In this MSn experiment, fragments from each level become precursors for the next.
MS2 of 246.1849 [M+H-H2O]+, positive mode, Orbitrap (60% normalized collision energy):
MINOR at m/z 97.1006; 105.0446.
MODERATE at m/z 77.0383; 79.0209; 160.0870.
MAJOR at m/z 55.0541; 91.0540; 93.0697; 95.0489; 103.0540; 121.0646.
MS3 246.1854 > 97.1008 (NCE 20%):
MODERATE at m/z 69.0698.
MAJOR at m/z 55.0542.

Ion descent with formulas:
C16H24NO+ -(C9H11NO)-> C7H13+
1. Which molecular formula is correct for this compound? C16H25NO2
2. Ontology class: Benzenoids / Phenol ethers
3. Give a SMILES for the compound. C(CN)C(O)c1cccc(OCC2CCCCC2)c1
4. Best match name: Emixustat
